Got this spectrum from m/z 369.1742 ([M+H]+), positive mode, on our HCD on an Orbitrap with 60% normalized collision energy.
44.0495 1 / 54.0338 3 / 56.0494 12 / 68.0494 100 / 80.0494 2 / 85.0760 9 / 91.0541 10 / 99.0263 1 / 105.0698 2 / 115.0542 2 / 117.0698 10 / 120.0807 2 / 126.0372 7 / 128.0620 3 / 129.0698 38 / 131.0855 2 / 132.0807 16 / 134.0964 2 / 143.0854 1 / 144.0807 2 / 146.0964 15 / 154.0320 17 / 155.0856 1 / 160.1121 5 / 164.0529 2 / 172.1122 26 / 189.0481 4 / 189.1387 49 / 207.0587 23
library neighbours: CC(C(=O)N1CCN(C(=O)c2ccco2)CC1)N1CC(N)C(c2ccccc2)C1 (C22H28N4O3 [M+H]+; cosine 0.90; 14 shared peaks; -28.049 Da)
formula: C20H24N4OS
smiles: Cc1sc2nc(C(C)N3CC(N)C(c4ccccc4)C3)[nH]c(=O)c2c1C
